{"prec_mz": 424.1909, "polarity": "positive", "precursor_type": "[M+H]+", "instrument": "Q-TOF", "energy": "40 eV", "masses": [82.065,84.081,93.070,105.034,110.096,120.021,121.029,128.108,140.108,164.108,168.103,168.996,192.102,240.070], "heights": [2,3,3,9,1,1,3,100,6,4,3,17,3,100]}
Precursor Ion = C20H30N3O5S+
Diagnostic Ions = 105.034 = benzoyl, 84.081 = tetrahydropyridinium (piperidine type)
Formula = C20H29N3O5S
Groups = amide; alcohol; sulfonamide; benzene ring; piperidine; pyrrolidine
Smiles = CCN(CC)S(=O)(=O)c1cccc(C(=O)NCC(=O)N2C3CCC2CC(O)C3)c1
